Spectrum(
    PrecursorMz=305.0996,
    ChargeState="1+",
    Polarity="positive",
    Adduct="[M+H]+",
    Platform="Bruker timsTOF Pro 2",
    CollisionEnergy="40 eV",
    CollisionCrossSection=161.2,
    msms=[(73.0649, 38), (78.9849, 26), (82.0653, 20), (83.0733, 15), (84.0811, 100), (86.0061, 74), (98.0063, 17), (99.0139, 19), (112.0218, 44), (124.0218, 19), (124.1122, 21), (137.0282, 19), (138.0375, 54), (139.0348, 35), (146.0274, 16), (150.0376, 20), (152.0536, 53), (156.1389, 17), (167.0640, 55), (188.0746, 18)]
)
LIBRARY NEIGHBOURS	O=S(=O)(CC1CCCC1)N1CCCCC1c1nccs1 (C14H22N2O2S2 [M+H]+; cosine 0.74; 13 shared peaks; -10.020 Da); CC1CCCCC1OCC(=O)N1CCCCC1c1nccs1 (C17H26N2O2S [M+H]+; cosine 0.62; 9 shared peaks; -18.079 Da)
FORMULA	C12H20N2O3S2
FRAGMENTS	167.0640 C8H11N2S+, 152.0536 C8H10NS+, 138.0375 C7H8NS+, 112.0218 C5H6NS+, 86.0061 C3H4NS+, 84.0811 C5H10N+, 78.9849 CH3O2S+, 73.0649 C4H9O+
RDBE	4
SMILES	COC(C)CS(=O)(=O)N1CCCCC1c1nccs1
NAME	1-(2-methoxypropanesulfonyl)-2-(1,3-thiazol-2-yl)piperidine
